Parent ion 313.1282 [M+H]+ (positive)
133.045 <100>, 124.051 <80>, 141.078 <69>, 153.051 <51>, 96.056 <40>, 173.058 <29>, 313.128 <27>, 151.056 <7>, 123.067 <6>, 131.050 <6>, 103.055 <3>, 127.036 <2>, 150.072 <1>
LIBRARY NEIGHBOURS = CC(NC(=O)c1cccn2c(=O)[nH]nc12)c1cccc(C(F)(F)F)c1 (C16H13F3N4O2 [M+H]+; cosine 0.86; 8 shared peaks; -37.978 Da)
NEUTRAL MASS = 312.1198
FORMULA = C14H15F3N4O
PRECURSOR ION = C14H16F3N4O+
SMILES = Cc1n[nH]c(CC(=O)NC(C)c2ccccc2C(F)(F)F)n1
INSTRUMENT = Bruker timsTOF Pro 2
COLLISION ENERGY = stepped 20/40/60 eV
CCS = 172.7
